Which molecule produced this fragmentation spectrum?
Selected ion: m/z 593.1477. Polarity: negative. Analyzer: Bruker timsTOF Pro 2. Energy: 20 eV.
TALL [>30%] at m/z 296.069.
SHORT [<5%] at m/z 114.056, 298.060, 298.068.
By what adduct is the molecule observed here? [2M-H]-. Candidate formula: C14H16ClNO4. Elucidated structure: COc1ccc(CC(=O)NC2(C(=O)O)CCC2)c(Cl)c1.
